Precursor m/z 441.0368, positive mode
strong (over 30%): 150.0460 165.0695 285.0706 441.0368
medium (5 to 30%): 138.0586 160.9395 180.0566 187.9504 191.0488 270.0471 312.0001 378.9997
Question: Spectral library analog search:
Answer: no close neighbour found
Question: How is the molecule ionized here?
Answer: [M+H]+
Question: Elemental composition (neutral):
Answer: C17H15BrF2N4O3
Question: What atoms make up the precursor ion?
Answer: C17H16BrF2N4O3+
Question: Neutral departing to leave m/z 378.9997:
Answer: C2H6O2
Question: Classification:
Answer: Benzoic acids and derivatives
Question: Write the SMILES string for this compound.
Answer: Cn1cnc2c(F)c(Nc3ccc(Br)cc3F)c(C(=O)NOCCO)cc21
Question: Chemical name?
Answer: Binimetinib
Question: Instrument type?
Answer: Orbitrap ID-X
Question: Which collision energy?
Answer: merged NCE 20/30/60
